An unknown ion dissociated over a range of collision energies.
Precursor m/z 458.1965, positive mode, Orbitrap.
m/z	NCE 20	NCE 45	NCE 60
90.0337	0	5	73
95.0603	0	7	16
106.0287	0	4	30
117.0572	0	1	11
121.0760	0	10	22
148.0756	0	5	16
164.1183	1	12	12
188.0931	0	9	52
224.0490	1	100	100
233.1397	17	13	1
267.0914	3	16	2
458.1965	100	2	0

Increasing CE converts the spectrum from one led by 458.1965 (C21H28N7O3S+) to one led by 224.0490 (C9H10N3O2S+).
1. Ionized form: [M+H]+
2. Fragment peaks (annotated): 233.1397 C12H17N4O+; 224.0490 C9H10N3O2S+; 164.1183 C9H14N3+; 121.0760 C7H9N2+; 117.0572 C8H7N+; 106.0287 C6H4NO+; 95.0603 C5H7N2+; 90.0337 C6H4N+
3. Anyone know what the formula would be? C21H27N7O3S
4. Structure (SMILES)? CC(C)n1nnc2cc(S(=O)(=O)N(C)CC(=O)N3CCN(c4ccccn4)CC3)ccc21
